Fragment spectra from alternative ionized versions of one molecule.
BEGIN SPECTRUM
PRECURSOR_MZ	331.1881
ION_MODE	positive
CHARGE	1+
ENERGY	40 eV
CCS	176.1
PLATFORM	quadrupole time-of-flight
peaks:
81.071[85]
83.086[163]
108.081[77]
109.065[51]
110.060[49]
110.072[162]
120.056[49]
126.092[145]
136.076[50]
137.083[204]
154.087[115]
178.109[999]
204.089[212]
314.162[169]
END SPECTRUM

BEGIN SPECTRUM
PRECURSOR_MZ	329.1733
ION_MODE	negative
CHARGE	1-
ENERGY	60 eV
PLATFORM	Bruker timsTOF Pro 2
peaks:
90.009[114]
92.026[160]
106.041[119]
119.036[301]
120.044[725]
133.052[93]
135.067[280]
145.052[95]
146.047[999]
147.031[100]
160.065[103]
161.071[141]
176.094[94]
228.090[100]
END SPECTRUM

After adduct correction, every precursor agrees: 330.1808 from 331.1881 as [M+H]+, 330.1806 from 329.1733 as [M-H]-.
1. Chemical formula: C16H22N6O2
2. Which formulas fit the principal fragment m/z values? from the [M+H]+ precursor, 314.162 C16H20N5O2+; 204.089 C9H10N5O+; 178.109 C8H12N5+; 110.072 C5H8N3+; 83.086 C6H11+
3. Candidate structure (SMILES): CCC1CC(C(=O)Nc2cn(C)nc2-c2cnn(C)c2)CC(=O)N1
